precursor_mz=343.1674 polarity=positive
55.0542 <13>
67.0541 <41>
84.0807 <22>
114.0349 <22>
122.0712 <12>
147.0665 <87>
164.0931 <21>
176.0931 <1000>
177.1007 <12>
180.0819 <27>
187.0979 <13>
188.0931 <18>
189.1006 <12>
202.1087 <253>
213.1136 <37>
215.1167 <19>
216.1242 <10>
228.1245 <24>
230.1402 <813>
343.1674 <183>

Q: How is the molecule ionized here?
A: [M+H]+
Q: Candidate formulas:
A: C17H19FN6O (-0.9 ppm), C14H28FO6P (-1.8 ppm), C20H18N6 (+2.4 ppm), C14H28F2N2OS2 (-2.9 ppm), C19H23ClN4 (-2.9 ppm); 30 CHNOPSFCl formulas within 5 ppm
Q: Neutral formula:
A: C17H19FN6O
Q: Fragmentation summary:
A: 230.1402 C12H16N5+; 202.1087 C10H12N5+; 176.0931 C8H10N5+; 147.0665 C7H7N4+; 67.0541 C5H7+
Q: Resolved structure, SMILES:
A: Cc1nc(N2CCC(COc3ccc(F)cn3)C2)c2cnn(C)c2n1
Q: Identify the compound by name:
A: 2-[(1-{1,6-dimethyl-1H-pyrazolo[3,4-d]pyrimidin-4-yl}pyrrolidin-3-yl)methoxy]-5-fluoropyridine
Q: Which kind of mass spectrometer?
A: Orbitrap ID-X
Q: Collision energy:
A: NCE 45%
